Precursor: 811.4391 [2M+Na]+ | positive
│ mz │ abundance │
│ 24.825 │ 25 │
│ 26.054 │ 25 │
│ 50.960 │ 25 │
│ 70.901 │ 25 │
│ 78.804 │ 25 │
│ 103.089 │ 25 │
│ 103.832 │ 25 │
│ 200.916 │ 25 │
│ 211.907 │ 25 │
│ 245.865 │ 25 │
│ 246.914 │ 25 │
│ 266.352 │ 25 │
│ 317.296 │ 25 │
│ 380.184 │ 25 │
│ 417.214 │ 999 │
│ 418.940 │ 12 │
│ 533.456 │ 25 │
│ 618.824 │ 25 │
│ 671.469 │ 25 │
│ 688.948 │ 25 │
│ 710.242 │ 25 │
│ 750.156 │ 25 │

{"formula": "C24H30N2O3", "groups": "amide, benzene ring, piperidine", "smiles": "CC(=O)N1CCC(NC(=O)C(Oc2cccc(C(C)C)c2)c2ccccc2)CC1", "instrument": "Bruker timsTOF Pro 2", "collision_energy": "20 eV", "ccs": "286.4"}
